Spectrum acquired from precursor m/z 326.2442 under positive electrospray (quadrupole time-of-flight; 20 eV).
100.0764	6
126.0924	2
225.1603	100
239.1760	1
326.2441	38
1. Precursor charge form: [M+H]+
2. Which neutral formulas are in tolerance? C10H31N9OS (-0.9 ppm), C17H31N3O3 (+1.2 ppm), C11H32N7O2P (+4.3 ppm), C13H27N9O (+9.4 ppm); 13 CHNOPSFCl formulas within 10 ppm
3. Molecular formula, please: C17H31N3O3
4. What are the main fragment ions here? 225.1603 C12H21N2O2+; 100.0764 C5H10NO+
5. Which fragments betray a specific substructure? 100.0764 = methylene-morpholinium
6. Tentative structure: COC1CCN(C2CCCC2N(C)C(=O)CN2CCOCC2)C1
